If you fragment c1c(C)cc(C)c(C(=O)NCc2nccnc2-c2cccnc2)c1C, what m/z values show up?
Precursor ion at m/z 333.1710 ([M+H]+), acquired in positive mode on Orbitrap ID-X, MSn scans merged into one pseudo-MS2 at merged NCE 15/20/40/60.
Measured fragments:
S [above 30% of base peak]: 147.0802 [C10H11O+]; 119.0854 [C9H11+]; 91.0541
M [5-30%]: 117.0698 [C9H9+]; 104.0620 [C8H8+]; 95.0490; 77.0385 [C6H5+]; 65.0385
